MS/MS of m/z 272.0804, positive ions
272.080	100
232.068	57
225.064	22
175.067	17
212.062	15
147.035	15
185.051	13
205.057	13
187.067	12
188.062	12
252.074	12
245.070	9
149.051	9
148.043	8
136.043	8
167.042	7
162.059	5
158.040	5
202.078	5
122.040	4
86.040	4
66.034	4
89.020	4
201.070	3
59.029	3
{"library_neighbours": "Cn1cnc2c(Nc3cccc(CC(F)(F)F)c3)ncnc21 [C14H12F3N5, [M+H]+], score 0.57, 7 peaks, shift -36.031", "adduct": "[M+H]+", "candidate_formulas": "C12H9F4N3 (-0.5 ppm), C9H13N5O3S (-2.9 ppm), C10H19Cl2NO3 (-4.0 ppm); 14 CHNOPSFCl formulas within 5 ppm", "formula": "C12H9F4N3", "fragments": "232.068 C12H8F2N3+; 212.062 C12H7FN3+; 185.051 C11H6FN2+; 175.067 C10H8FN2+; 147.035 C8H4FN2+", "smiles": "Fc1ccc2ncnc(NC3CC3C(F)(F)F)c2c1", "instrument": "Orbitrap ID-X", "collision_energy": "NCE 20/45/60 merged"}
